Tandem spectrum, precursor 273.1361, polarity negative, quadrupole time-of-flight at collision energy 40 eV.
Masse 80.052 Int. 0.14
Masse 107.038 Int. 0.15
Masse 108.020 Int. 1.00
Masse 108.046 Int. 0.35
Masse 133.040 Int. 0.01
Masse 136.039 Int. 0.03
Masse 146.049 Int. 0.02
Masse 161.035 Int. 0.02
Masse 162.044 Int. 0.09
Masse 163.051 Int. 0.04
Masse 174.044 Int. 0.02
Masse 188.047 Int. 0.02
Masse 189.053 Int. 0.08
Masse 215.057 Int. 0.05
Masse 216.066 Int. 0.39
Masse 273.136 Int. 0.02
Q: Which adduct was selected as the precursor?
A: [M-H]-
Q: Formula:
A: C14H18N4O2
Q: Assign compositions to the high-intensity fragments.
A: 216.066 C10H8N4O2-, 215.057 C10H7N4O2-, 136.039 C7H6NO2-, 108.046 C6H6NO-, 108.020 C4H2N3O-, 80.052 C5H6N-
Q: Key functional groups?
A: amide; pyridine; pyrazole
Q: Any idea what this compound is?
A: N-(1-tert-butyl-1H-pyrazol-4-yl)-2-hydroxy-6-methylpyridine-4-carboxamide
Q: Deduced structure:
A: Cc1cc(C(=O)Nc2cnn(C(C)(C)C)c2)cc(O)n1
